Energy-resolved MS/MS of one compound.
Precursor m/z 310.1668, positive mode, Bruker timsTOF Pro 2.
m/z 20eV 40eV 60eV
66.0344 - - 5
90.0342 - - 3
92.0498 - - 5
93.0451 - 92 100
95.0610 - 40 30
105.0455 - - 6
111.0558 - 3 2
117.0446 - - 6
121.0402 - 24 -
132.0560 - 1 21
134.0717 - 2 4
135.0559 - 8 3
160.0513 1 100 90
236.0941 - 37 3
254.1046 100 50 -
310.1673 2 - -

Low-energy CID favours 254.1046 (C13H12N5O+), whereas high-energy CID favours 93.0451 (C5H5N2+).
Question: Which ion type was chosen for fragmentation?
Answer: [M+H]+
Question: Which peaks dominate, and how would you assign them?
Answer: 254.1046 C13H12N5O+; 236.0941 C13H10N5+; 160.0513 C8H6N3O+; 132.0560 C7H6N3+; 121.0402 C6H5N2O+; 95.0610 C5H7N2+; 93.0451 C5H5N2+
Question: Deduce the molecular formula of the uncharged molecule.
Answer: C17H19N5O
Question: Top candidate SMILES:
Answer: Cc1cnc(C(=O)Nc2nc3ccccc3n2C(C)(C)C)cn1
